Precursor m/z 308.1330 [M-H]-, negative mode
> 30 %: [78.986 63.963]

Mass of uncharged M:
309.1399
Elemental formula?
C16H23NO3S
Which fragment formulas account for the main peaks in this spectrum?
78.986 CH3O2S-; 63.963 O2S-
Seeing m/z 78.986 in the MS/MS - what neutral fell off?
C15H19NO
In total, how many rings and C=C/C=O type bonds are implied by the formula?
6
Molecular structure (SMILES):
CC(C)(CCS(C)(=O)=O)NC(=O)C1CC1c1ccccc1
Name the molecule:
(1S,2S)-N-(4-methanesulfonyl-2-methylbutan-2-yl)-2-phenylcyclopropane-1-carboxamide
Instrument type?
Bruker timsTOF Pro 2
Collision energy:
60 eV
Collision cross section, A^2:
176.9
